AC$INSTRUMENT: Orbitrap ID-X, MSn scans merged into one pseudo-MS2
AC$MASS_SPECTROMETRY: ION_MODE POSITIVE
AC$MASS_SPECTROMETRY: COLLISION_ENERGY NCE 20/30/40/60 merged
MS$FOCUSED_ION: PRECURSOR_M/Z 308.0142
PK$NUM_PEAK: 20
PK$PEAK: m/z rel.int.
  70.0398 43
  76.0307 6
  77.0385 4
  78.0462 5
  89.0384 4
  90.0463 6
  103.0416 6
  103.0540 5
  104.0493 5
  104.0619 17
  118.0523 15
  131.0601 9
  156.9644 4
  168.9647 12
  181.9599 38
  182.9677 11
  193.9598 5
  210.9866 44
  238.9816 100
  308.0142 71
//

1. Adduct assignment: [M+H]+
2. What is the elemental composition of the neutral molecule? C11H10BrN5O
3. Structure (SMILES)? O=C(Cn1cncn1)NN=Cc1cccc(Br)c1
